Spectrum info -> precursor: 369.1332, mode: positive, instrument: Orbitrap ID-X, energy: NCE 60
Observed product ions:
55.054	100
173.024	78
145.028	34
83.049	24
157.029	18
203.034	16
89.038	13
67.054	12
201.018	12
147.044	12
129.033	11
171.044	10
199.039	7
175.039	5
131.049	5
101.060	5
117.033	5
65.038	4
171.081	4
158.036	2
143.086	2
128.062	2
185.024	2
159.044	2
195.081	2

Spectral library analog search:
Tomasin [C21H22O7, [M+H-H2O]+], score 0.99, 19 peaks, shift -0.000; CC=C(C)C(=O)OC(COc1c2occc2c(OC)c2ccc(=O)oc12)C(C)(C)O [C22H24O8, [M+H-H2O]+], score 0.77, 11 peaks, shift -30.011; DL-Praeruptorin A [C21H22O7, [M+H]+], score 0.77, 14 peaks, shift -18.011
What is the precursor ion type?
[M+H-H2O]+
What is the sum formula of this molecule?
C21H22O7
What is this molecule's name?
[3-hydroxy-2-methyl-4-(7-oxofuro[3,2-g]chromen-9-yl)oxybutan-2-yl] (Z)-2-methylbut-2-enoate
Compound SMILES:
O=C(OC(C)(C)C(O)COc1c2occc2cc2ccc(=O)oc12)C(C)=CC
